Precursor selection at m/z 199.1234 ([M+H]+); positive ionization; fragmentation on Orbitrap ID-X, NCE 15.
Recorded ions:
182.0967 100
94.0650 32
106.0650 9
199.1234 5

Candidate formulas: C13H14N2 (+2.1 ppm), C10H15FN2O (-3.6 ppm)
Formula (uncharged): C13H14N2
Ontology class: Organonitrogen compounds / Amines
Which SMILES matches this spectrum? NC(Cc1ccccn1)c1ccccc1
Compound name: Lanicemine
